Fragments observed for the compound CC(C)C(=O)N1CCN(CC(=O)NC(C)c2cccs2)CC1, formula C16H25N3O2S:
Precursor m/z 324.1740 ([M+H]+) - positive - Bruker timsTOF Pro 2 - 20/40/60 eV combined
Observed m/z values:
67.055  4
77.039  8
99.092  9
111.027  100
113.023  5
144.114  10
169.134  6
214.155  13
254.133  6
324.174  11
CCS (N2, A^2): 186.9
